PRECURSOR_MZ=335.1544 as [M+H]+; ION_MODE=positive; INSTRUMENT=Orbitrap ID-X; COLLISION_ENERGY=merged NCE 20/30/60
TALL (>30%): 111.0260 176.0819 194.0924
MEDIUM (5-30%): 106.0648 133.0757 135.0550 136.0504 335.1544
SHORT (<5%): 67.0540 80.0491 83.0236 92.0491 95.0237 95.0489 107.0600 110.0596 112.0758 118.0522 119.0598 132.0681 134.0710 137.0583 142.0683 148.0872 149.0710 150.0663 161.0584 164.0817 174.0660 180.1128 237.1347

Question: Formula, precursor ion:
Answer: C16H23N4O2S+
Question: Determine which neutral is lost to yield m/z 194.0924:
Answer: C7H11NS
Question: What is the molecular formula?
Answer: C16H22N4O2S
Question: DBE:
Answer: 8
Question: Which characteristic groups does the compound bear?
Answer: urea, thiophene, pyrazole
Question: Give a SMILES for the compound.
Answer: c1(C2CCCO2)cc(NC(=O)N(C)Cc2ccc(C)s2)n(C)n1
